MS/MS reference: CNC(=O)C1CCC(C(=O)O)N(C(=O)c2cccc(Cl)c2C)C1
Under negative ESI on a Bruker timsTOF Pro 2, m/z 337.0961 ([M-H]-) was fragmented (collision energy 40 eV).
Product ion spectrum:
82.066 6 C5H8N-
110.062 18 C6H8NO-
112.077 100 C6H10NO-
125.016 23 C7H6Cl-
168.022 26 C8H7ClNO-
180.022 17 C9H7ClNO-
192.022 13 C10H7ClNO-
194.039 7 C10H9ClNO-
200.109 9 C13H14NO-
218.073 24 C13H13ClN-
236.085 43 C13H15ClNO-
293.106 6 C15H18ClN2O2-
Collision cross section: 177.8
